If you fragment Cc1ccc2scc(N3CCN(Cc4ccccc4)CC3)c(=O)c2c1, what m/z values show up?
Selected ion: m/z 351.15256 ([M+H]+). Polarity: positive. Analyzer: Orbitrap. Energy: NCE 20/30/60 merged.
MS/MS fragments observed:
91.05387:100[C7H7+] 134.09626:6[C9H12N+]
161.10715:57[C10H13N2+] 175.12294:14[C11H15N2+]
176.02898:9[C10H8OS+] 177.03682:6[C10H9OS+]
187.12288:19 201.03676:7[C12H9OS+]
204.04773:5[C11H10NOS+] 218.06350:11[C12H12NOS+]
260.09767:6[C14H16N2OS+] 351.15172:88[C21H23N2OS+]
